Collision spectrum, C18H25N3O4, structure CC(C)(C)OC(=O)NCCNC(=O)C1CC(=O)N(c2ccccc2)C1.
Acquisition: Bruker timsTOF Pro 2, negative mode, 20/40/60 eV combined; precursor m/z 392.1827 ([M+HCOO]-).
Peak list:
> 30 %: 272.1042 [C14H14N3O3-] 167.0463 [C7H7N2O3-]. 5–30 %: 164.1190 82.0419.
CCS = 197.9
